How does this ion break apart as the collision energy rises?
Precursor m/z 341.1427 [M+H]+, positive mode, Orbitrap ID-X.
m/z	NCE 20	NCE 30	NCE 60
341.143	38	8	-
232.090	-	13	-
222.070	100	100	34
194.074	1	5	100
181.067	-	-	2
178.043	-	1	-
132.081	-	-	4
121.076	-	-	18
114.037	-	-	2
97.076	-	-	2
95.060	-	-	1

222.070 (C10H12N3OS+) rules the low-energy spectrum, and 194.074 (C9H12N3S+) rules the high-energy one.
1. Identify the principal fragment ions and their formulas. 222.070 C10H12N3OS+; 194.074 C9H12N3S+
2. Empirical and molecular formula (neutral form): C18H20N4OS
3. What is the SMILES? O=C(CSc1cc(N2CCCC2)ncn1)N1CCc2ccccc21
